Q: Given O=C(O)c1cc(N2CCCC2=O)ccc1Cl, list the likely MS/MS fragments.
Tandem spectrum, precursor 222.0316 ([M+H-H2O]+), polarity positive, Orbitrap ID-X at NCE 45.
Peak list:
STRONG (30-100%): 194.0365	166.0052	138.0102	131.0725	130.0649	117.0568	139.0179. MEDIUM (5-30%): 115.0536	98.9992.
